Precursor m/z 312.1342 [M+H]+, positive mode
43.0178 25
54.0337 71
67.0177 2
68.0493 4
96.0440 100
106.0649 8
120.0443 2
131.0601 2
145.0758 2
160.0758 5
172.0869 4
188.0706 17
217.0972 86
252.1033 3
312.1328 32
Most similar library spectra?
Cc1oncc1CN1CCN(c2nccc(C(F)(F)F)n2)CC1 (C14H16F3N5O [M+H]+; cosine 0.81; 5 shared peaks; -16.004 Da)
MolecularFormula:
C17H17N3O3
Major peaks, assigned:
217.0972 C12H13N2O2+; 188.0706 C11H10NO2+; 160.0758 C10H10NO+; 106.0649 C7H8N+; 96.0440 C5H6NO+; 68.0493 C4H6N+; 54.0337 C3H4N+; 43.0178 C2H3O+
MS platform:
Orbitrap ID-X
Collision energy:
stepped or merged NCE 15/20/30/60
